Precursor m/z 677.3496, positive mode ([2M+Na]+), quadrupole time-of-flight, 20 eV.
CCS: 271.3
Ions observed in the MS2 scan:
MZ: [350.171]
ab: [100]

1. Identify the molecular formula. C16H21N7O
